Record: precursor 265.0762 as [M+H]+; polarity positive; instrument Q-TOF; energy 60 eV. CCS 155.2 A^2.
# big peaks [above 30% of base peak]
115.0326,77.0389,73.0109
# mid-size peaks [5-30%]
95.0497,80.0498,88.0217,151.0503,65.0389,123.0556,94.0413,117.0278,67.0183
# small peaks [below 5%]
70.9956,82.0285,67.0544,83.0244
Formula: C11H12N4O2S
Fragments: 151.0503 C7H7N2O2+; 123.0556 C6H7N2O+; 115.0326 C4H7N2S+
Smiles: Cc1csc(NC(=O)c2c(C)c(C)n[nH]c2=O)n1
